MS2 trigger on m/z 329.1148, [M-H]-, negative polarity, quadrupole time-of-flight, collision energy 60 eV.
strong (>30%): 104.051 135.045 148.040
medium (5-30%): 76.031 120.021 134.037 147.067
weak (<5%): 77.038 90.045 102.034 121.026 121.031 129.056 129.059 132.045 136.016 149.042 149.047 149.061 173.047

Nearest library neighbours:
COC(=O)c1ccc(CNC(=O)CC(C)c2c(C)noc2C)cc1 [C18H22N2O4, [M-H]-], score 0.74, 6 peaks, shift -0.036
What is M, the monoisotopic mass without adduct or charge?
330.1216
Provide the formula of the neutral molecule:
C17H18N2O5
SMILES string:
c1cc(CNC(=O)CCNC(=O)c2ccco2)ccc1C(=O)OC
What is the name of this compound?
methyl 4-({3-[(furan-2-yl)formamido]propanamido}methyl)benzoate
